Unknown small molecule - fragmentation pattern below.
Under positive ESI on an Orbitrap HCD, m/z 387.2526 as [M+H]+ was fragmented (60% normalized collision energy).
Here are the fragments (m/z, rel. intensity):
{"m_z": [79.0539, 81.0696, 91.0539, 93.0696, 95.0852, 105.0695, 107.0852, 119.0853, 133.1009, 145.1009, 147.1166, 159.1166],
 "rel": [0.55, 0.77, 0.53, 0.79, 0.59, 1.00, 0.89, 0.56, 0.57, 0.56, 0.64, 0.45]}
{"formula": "C24H34O4", "smiles": "CC12CCC(O)CC1CCC1C2CCC2(C)C(c3ccc(=O)oc3)CCC12O", "name": "bufalin", "main_family": "Bufonidae"}
